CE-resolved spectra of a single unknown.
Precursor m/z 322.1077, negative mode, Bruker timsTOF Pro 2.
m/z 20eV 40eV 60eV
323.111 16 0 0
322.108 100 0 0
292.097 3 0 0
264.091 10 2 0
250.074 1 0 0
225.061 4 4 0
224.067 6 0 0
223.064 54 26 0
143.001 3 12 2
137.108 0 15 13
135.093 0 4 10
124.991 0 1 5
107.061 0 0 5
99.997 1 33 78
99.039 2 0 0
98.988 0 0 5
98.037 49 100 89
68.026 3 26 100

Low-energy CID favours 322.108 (C14H17ClN5O2-), whereas high-energy CID favours 68.026 (C2H2N3-).
Precursor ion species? [M-H]-
Key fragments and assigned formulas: 223.064 C11H12ClN2O-, 143.001 C5H4ClN2O-, 137.108 C8H13N2-, 135.093 C8H11N2-, 99.997 C4H3ClN-, 98.037 C3H4N3O-, 68.026 C2H2N3-
Predicted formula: C14H18ClN5O2
Putative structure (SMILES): O=C(NC1CCCCC1n1cc(CO)nn1)c1cc(Cl)c[nH]1
Common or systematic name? 4-chloro-N-[(1S,2R)-2-[4-(hydroxymethyl)-1H-1,2,3-triazol-1-yl]cyclohexyl]-1H-pyrrole-2-carboxamide
